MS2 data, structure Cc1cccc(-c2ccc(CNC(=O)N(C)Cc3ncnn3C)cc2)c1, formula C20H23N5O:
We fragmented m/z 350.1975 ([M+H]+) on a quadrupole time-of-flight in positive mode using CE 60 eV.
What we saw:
84.0557	100
165.0702	25
166.0774	15
181.1018	28
